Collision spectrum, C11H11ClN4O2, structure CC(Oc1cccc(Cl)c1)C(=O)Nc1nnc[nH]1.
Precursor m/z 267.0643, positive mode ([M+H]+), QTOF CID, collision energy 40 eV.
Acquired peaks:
> 30 %: 111.067 84.043 121.051
5–30 %: 85.051 91.055 97.051 111.000 111.031 155.026 120.057
≤ 5 %: 139.062
Ion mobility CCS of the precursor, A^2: 166.1
